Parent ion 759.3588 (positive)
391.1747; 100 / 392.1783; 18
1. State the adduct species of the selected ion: [2M+Na]+
2. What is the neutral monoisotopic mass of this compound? 368.1848
3. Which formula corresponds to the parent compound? C20H24N4O3
4. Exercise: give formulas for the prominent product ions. 391.1747 C20H24N4NaO3+
5. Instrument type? Bruker timsTOF Pro 2
6. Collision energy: 60 eV
7. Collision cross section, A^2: 265.5
